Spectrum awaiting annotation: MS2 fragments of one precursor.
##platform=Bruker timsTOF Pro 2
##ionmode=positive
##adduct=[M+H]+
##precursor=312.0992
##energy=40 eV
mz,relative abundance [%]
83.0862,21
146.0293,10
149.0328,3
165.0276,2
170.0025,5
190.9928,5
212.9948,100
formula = C11H16F3N3O2S
name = 4-[(2,2-dimethylpyrrolidin-1-yl)sulfonyl]-1-methyl-3-(trifluoromethyl)-1H-pyrazole
smiles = Cn1cc(S(=O)(=O)N2CCCC2(C)C)c(C(F)(F)F)n1
